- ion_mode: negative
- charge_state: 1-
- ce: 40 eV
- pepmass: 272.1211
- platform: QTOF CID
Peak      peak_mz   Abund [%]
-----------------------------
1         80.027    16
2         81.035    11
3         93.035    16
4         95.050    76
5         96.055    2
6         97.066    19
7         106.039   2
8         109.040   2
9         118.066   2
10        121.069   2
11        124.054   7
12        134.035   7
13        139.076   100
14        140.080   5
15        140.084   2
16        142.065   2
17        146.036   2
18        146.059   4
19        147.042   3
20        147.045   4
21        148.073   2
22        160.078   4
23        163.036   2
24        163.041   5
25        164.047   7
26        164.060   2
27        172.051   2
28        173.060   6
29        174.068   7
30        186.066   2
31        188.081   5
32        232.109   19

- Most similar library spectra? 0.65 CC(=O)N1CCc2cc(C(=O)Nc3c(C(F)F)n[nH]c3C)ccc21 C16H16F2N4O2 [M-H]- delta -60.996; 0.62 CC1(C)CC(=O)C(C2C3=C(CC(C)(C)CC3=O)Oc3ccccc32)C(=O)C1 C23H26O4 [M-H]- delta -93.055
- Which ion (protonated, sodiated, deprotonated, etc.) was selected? [M-H]-
- What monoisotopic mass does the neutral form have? 273.1289
- Which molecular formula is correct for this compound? C12H17F2N3O2
- Exercise: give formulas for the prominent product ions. 232.109 C12H14N3O2-, 97.066 C6H9O-, 95.050 C6H7O-, 93.035 C6H5O-, 81.035 C5H5O-
- Structural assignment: Cc1[nH]nc(C(F)F)c1NC(=O)C1OC(C)CC1C
- Identity: N-[3-(difluoromethyl)-5-methyl-1H-pyrazol-4-yl]-3,5-dimethyloxolane-2-carboxamide
